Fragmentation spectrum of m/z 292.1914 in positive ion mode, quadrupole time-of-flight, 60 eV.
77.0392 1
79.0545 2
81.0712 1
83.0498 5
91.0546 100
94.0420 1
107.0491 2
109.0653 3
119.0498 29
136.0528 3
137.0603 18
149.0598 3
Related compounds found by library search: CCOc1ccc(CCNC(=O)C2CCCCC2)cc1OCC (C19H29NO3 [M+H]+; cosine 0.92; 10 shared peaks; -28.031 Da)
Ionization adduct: [M+H]+
Formula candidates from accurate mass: C14H26FNO4 (-1.6 ppm), C17H25NO3 (+2.3 ppm), C12H26ClN5O (+5.3 ppm), C15H22FN5 (-6.2 ppm); 9 CHNOPSFCl formulas within 10 ppm
Based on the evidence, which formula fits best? C17H25NO3
What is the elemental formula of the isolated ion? C17H26NO3+
Main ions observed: 137.0603 C8H9O2+; 136.0528 C8H8O2+; 119.0498 C8H7O+; 91.0546 C7H7+; 83.0498 C5H7O+
Indicative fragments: 91.0546 = benzyl/tropylium
Compound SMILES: CCOc1ccc(CCNC(=O)C2CC2C)cc1OCC
